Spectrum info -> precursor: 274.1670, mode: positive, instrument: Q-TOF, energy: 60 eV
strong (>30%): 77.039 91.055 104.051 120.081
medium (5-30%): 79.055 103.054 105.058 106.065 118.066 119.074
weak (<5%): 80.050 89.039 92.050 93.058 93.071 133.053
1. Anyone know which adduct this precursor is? [M+H]+
2. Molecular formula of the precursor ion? C14H20N5O+
3. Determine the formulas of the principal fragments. 120.081 C8H10N+, 105.058 C7H7N+, 104.051 C7H6N+, 91.055 C7H7+, 77.039 C6H5+
4. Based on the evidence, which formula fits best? C14H19N5O
5. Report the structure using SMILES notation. CC(C)(C)c1nnnn1CC(=O)N(C)c1ccccc1
6. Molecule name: 2-(5-tert-butyl-1H-1,2,3,4-tetrazol-1-yl)-N-methyl-N-phenylacetamide
